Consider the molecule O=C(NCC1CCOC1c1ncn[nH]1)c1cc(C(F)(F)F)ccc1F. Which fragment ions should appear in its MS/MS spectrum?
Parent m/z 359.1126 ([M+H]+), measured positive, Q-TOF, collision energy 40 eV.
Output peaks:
191.012 100 C8H3F4O+
122.072 66 C6H8N3+
152.082 23 C7H10N3O+
140.082 17 C6H10N3O+
134.072 15
124.087 10 C6H10N3+
95.061 5
110.072 5 C5H8N3+
83.049 5 C5H7O+
96.020 3 C3H2N3O+
163.018 3
82.040 2 C3H4N3+
